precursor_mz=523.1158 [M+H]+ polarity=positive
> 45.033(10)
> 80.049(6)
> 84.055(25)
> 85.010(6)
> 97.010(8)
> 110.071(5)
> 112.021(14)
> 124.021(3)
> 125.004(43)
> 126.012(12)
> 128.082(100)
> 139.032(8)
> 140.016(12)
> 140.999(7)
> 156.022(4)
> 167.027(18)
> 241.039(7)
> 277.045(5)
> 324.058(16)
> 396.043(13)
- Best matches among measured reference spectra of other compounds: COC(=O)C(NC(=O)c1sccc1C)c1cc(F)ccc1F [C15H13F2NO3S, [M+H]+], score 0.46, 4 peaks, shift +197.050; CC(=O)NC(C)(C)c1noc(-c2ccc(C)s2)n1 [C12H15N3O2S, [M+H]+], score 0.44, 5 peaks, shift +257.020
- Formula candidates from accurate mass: C19H23Cl2F3N8S (-2.0 ppm), C19H22N8O6S2 (-3.5 ppm), C24H15N10O3P (+3.6 ppm), C24H28Cl2F3O3P (-3.8 ppm), C13H21ClF6N6O7 (+4.0 ppm); 319 CHNOPSFCl formulas within 5 ppm
- Give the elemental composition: C19H22N8O6S2
- Structure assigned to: cefoselisum
- Identify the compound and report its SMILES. S1CC(Cn2ccc(=N)n2CCO)=C(C(=O)O)N2C(=O)C(NC(=O)C(=NOC)c3csc(N)n3)C12
- MS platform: Orbitrap ID-X, MSn scans merged into one pseudo-MS2
- Energy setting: merged NCE 15/20/40/60
